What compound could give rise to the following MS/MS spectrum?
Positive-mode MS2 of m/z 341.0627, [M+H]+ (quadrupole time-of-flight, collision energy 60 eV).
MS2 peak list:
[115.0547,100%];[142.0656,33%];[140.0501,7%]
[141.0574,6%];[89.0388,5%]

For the [M+H]+ case the neutral comes to 341.0627 - 1.0073 = 340.0554 Da.
Accurate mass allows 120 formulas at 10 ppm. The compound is C14H16N2O4S2 (+0.8 ppm, 8 rings plus double bonds).
Candidate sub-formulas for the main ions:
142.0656 C10H8N+, loss of C4H9NO4S2
140.0501 C10H6N+, loss of C4H11NO4S2
Possible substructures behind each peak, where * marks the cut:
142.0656 *c1cccc2cc(C)cnc12
140.0501 *c1cccc2cc(C)cnc12
Compound: c1cc(S(=O)(=O)NC2CCS(=O)(=O)C2)c2ncc(C)cc2c1; Formula: C14H16N2O4S2
